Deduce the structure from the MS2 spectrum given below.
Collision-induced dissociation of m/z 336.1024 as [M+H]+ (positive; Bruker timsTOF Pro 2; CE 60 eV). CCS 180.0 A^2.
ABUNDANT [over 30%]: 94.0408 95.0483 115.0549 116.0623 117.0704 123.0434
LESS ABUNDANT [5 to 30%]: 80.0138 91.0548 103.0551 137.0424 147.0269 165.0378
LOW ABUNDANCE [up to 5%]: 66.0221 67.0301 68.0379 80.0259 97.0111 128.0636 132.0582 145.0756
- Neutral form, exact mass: 335.0940
- Which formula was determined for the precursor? C15H18N3O4S+
- Product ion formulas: 117.0704 C9H9+; 115.0549 C9H7+; 94.0408 C4H4N3+
- Which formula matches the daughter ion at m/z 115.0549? C9H7+
- Which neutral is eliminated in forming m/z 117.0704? C6H9N3O4S
- List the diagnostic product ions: 91.0548 = benzyl/tropylium
- Empirical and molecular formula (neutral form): C15H17N3O4S
- Rings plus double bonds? 9
- Detected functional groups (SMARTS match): ester, methoxy, aniline nitrogen, sulfonamide, benzene ring, pyrazole
- Identify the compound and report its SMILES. COC(=O)c1cc(NS(=O)(=O)c2ccc3c(c2)CCC3)n(C)n1
